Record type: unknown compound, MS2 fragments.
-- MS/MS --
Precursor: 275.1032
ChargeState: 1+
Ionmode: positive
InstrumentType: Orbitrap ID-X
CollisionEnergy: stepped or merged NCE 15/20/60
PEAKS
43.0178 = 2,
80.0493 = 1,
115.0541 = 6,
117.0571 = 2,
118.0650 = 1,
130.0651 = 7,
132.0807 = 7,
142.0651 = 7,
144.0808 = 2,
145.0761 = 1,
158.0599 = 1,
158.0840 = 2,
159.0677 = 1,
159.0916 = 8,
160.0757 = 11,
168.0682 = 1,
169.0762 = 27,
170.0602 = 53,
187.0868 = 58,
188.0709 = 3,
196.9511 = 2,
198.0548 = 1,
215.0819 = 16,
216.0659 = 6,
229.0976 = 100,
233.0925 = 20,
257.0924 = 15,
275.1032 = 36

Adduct [M+H]+ -> M = 275.1032 - 1.0073 = 274.0959 Da
17 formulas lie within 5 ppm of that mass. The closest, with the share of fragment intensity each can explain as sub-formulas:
C7H20ClN4O3P -0.8 ppm, 50%
C6H16ClFN6O3 +1.0 ppm, 78%
C9H17F3N2O2S -1.3 ppm, 44%
C14H14N2O4 +2.1 ppm, 100%
Record: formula C14H14N2O4; mass accuracy +2.1 ppm; RDBE 9; chosen by fragment support.
How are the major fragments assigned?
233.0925 C12H13N2O3+, loss of ketene (C2H2O)
229.0976 C13H13N2O2+, loss of formic acid (or H2O + CO) (CH2O2)
187.0868 C11H11N2O+, loss of C3H4O3
170.0602 C11H8NO+, loss of C3H7NO3
169.0762 C11H9N2+, loss of C3H6O4
Fragmentation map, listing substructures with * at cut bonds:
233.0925 *NC(Cc1c[nH]c2ccccc(=O)c12)C(=O)O
229.0976 *C(Cc1c[nH]c2ccccc(=O)c12)NC(C)=O
187.0868 *NC(*)Cc1c[nH]c2ccccc(=O)c12
170.0602 *C(*)Cc1c[nH]c2ccccc(=O)c12
Chemical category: Carboxylic acids and derivatives / Amino acids, peptides, and analogues
Result: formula C14H14N2O4, SMILES c1[nH]c2ccccc(=O)c2c1CC(NC(C)=O)C(=O)O
